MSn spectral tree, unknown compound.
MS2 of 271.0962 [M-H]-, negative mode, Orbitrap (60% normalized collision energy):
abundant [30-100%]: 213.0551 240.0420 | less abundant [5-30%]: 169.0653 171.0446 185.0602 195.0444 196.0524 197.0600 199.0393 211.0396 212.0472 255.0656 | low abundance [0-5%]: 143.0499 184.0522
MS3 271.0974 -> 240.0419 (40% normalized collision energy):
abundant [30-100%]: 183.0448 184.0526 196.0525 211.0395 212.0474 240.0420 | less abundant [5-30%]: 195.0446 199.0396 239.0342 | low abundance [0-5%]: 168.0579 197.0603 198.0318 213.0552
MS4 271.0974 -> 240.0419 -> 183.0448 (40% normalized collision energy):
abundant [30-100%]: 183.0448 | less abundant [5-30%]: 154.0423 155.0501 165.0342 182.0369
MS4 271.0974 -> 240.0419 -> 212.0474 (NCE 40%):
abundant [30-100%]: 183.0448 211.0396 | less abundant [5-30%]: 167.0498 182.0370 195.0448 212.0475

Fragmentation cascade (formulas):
C16H15O4- -(C2H7)-> C14H8O4- -(CO)-> C13H8O3-
Candidate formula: C16H16O4
Report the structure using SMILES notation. COc1cc(C=Cc2ccc(O)c(O)c2)cc(OC)c1
Give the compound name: 3'-Hydroxypterostilbene
What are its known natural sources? Sphaerophysa salsula
